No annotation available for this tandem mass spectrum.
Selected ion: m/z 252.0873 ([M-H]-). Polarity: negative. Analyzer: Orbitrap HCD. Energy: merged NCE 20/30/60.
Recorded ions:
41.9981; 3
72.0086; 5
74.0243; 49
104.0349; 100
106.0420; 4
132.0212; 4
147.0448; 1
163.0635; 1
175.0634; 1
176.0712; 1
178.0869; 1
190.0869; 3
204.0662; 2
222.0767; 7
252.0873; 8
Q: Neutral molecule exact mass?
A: 253.0950
Q: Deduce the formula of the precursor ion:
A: C12H14NO5-
Q: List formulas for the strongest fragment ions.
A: 222.0767 C11H12NO4-, 132.0212 C8H4O2-, 106.0420 C7H6O-, 104.0349 C3H6NO3-, 74.0243 C2H4NO2-, 72.0086 C2H2NO2-
Q: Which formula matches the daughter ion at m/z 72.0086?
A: C2H2NO2-
Q: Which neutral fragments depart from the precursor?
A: CH2O (formaldehyde) to 222.0767
Q: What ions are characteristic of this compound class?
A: 74.0243 = glycinate; 41.9981 = cyanate
Q: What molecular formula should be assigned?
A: C12H15NO5
Q: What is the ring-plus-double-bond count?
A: 6
Q: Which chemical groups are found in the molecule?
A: carboxylic acid, amide, alcohol, methoxy, benzene ring
Q: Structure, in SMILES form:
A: COc1ccc(CC(=O)NC(CO)C(=O)O)cc1
